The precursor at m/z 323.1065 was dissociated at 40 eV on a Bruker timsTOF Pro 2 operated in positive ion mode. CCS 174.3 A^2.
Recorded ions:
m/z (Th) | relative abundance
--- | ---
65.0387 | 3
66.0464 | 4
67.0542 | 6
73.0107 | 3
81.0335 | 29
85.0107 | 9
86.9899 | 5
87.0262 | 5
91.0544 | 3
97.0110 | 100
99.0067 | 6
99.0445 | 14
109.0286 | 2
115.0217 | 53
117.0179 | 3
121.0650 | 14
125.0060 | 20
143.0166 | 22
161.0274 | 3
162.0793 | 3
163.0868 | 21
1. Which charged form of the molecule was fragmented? [M+H]+
2. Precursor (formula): C15H19N2O4S+
3. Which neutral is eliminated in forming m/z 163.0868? C6H8O3S
4. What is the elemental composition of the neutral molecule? C15H18N2O4S
5. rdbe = 8
6. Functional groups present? methoxy; benzene ring
7. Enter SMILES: COc1cc(C)cc(-c2noc(CC3CCCS3(=O)=O)n2)c1
